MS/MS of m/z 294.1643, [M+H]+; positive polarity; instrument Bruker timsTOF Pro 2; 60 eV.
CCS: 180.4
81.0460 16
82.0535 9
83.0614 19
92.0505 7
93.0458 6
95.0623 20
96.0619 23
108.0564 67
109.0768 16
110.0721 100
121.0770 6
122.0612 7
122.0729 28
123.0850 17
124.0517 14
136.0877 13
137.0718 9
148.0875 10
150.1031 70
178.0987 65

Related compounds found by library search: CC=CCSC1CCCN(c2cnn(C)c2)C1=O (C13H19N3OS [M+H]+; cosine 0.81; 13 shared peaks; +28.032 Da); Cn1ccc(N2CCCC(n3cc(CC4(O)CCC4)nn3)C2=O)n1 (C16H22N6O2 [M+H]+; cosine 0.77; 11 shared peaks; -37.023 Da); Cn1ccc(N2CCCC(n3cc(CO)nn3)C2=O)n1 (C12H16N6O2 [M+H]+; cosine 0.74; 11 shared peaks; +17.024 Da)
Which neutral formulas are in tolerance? C15H23N3OS (+2.9 ppm), C11H23N3O6 (-5.7 ppm), C17H24ClNO (+8.1 ppm), C12H27N3OS2 (-8.6 ppm); 17 CHNOPSFCl formulas within 10 ppm
Which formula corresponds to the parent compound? C15H23N3OS
Determine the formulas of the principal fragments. 178.0987 C9H12N3O+; 150.1031 C8H12N3+; 122.0729 C6H8N3+; 110.0721 C5H8N3+; 108.0564 C5H6N3+
Proposed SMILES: Cn1cc(N2CCCC(SCCC3CCC3)C2=O)cn1
Which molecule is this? 3-[(2-cyclobutylethyl)sulfanyl]-1-(1-methyl-1H-pyrazol-4-yl)piperidin-2-one
